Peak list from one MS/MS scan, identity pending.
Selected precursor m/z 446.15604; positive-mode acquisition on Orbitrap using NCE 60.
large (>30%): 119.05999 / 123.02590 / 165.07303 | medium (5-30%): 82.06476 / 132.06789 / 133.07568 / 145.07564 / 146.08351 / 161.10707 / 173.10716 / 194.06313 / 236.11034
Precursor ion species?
[M+H]+
Theoretical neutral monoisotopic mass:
445.1494
Ion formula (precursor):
C22H28N3O3S2+
Label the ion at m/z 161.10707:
C10H13N2+
Fragment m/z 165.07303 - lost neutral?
C12H15N3O3S
Which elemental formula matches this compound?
C22H27N3O3S2
Candidate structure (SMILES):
CC(C)Sc1ccc(CC(=O)NCCN2c3ccccc3N(C3CC3)S2(=O)=O)cc1
